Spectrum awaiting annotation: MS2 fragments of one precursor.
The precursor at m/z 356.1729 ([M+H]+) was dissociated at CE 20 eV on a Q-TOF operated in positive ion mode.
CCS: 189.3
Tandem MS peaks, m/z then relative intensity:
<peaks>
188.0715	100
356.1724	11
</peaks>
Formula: C18H21N5O3
Groups: amide, lactam, benzene ring, piperidine
Smiles: CC1(C)C(=O)Nc2ccc(C(=O)N3CCCCC3c3nc(=O)[nH][nH]3)cc21
